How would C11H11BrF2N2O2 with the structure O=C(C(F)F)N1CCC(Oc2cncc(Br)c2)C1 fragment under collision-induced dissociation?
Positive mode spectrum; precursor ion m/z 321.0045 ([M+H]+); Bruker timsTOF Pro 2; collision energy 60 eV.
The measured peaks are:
strong (>30%): 94.0292 95.0372 173.9556
weak (<5%): 76.0185
